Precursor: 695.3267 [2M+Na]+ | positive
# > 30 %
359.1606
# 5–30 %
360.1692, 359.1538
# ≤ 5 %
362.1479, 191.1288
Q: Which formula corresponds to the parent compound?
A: C18H20N6O
Q: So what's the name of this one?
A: 2-{1-[4-(pyrimidin-2-yl)piperazin-1-yl]ethyl}-3,4-dihydroquinazolin-4-one
Q: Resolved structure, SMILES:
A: [nH]1c(C(C)N2CCN(c3ncccn3)CC2)nc2ccccc2c1=O
Q: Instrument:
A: Bruker timsTOF Pro 2
Q: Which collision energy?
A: 40 eV
Q: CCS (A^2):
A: 269.7
